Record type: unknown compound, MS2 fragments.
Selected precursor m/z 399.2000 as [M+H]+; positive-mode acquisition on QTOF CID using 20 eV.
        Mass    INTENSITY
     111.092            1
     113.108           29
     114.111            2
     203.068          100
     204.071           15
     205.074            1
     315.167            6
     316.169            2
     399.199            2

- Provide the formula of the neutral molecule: C22H24F2N4O
- Annotation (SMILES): Cc1nnc(C(C)N2CCN(C(c3ccc(F)cc3)c3ccc(F)cc3)CC2)o1
